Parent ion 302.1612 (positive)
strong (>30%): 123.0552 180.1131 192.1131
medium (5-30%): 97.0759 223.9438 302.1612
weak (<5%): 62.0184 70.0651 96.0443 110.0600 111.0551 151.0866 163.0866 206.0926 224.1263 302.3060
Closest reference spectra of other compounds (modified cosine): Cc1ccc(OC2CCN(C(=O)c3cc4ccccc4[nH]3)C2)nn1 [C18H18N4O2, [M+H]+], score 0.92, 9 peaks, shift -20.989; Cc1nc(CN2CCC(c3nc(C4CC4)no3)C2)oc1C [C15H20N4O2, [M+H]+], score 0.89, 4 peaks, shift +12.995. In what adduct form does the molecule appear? [M+H]+. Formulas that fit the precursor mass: C15H19N5O2 (+0.2 ppm), C11H24FNO7 (+0.8 ppm), C10H19F4N5O (+4.5 ppm), C14H23NO6 (+4.6 ppm); 11 CHNOPSFCl formulas within 5 ppm. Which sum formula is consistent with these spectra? C15H19N5O2. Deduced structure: Cc1ccc(OC2CCN(C(=O)c3c(C)n[nH]c3C)C2)nn1. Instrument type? Orbitrap ID-X. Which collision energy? NCE 15%.
